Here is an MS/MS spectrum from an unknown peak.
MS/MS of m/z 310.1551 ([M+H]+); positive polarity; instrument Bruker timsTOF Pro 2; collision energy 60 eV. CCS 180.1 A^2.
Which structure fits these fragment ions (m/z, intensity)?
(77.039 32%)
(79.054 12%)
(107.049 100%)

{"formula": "C18H19N3O2", "smiles": "Cc1ccc(-c2noc(CN(C)Cc3cccc(O)c3)n2)cc1"}
